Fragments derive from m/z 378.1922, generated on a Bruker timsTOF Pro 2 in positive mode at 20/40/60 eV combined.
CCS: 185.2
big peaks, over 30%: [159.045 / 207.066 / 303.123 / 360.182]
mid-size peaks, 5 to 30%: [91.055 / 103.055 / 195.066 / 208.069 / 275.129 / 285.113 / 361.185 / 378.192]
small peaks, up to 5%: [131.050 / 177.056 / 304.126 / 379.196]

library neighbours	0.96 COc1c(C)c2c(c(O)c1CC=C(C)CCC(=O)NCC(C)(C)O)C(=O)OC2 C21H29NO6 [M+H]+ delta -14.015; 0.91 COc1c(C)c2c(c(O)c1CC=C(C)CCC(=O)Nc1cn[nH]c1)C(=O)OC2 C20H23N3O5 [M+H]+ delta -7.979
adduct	[M+H]+
neutral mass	377.1838
formula	C20H27NO6
precursor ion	C20H28NO6+
fragments	360.182 C20H26NO5+; 207.066 C11H11O4+; 159.045 C10H7O2+
diagnostic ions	91.055 = benzyl/tropylium
groups	lactone, amide, phenol, alcohol, methoxy, benzene ring
smiles	COc1c(C)c2c(c(O)c1CC=C(C)CCC(=O)NCC(C)O)C(=O)OC2
